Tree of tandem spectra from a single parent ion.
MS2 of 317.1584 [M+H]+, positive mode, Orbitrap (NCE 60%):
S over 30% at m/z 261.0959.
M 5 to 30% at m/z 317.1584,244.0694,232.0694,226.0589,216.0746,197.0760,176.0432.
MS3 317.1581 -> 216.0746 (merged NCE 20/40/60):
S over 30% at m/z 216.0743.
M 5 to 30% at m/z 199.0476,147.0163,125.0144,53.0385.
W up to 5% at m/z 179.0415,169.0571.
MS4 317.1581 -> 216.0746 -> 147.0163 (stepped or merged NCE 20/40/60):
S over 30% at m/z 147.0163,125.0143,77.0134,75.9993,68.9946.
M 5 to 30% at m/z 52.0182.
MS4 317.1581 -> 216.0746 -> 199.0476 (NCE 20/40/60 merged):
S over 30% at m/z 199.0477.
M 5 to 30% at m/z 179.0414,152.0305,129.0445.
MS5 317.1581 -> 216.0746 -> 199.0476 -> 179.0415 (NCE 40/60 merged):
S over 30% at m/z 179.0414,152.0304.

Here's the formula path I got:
C14H20F3N4O+ -(C5H11NO)-> C9H9F3N3+ -(C4H7N)-> C5H2F3N2+
C14H20F3N4O+ -(C5H11NO)-> C9H9F3N3+ -(H3N)-> C9H6F3N2+ -(FH)-> C9H5F2N2+
So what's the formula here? C14H19F3N4O. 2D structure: CC(C)(C)NC(=O)C1CCN(c2cc(C(F)(F)F)ncn2)C1.
